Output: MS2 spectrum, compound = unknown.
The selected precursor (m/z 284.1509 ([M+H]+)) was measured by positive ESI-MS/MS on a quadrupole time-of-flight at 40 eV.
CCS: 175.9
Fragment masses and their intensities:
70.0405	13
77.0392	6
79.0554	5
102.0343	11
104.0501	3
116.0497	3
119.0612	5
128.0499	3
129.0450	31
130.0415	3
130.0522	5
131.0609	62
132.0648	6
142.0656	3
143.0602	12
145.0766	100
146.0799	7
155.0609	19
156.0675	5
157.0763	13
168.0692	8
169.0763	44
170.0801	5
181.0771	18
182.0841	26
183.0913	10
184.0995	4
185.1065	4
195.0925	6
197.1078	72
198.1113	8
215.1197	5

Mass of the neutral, [M+H]+ basis: 284.1509 - 1.0073 = 283.1436 Da
At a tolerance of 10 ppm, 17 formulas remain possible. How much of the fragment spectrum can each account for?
C7H19ClFN9 +0.1 ppm, 38%
C15H17N5O +1.1 ppm, 92%
C12H18FN5O2 -2.9 ppm, 71%
C13H22N3O2P -4.7 ppm, 49%
C11H25NO5S -6.1 ppm, 37%
Final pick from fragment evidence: C15H17N5O, at +1.1 ppm, RDBE 10.
Fragments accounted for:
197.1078 C13H13N2+, loss of C2H5N3O
182.0841 C12H10N2+, loss of C3H8N3O
181.0771 C12H9N2+, loss of C3H9N3O
169.0763 C11H9N2+, loss of C4H9N3O
157.0763 C10H9N2+, loss of C5H9N3O
155.0609 C10H7N2+, loss of C5H11N3O
145.0766 C9H9N2+, loss of C6H9N3O
131.0609 C8H7N2+, loss of C7H11N3O
129.0450 C8H5N2+, loss of C7H13N3O
Assign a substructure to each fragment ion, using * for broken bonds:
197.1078 *CC1(*)CCCN(c2ccc(C#N)cc2)C1
182.0841 *C1(*)CCCN(c2ccc(C#N)cc2)C1
181.0771 *C1(*)CCCN(c2ccc(C#N)cc2)C1
169.0763 *CCCN(C*)c1ccc(C#N)cc1
The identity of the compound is N#Cc1ccc(N2CCCC(O)(Cn3ccnn3)C2)cc1, formula C15H17N5O.
